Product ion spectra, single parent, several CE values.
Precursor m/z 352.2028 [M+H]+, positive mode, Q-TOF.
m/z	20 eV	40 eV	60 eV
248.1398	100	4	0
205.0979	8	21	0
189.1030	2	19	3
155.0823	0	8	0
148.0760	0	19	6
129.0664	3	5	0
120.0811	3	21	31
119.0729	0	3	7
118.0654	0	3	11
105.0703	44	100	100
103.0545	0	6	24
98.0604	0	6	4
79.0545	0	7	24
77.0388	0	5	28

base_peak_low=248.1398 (C13H18N3O2+); base_peak_high=105.0703 (C8H9+)
Propose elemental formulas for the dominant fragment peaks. 248.1398 C13H18N3O2+; 205.0979 C11H13N2O2+; 189.1030 C11H13N2O+; 148.0760 C9H10NO+; 120.0811 C8H10N+; 118.0654 C8H8N+; 105.0703 C8H9+; 103.0545 C8H7+. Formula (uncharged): C21H25N3O2. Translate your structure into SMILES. c1cccc(C(C)N(C)C(=O)C(=O)N2CCN(c3ccccc3)CC2)c1. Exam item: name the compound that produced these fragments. N-methyl-2-oxo-N-(1-phenylethyl)-2-(4-phenylpiperazin-1-yl)acetamide.
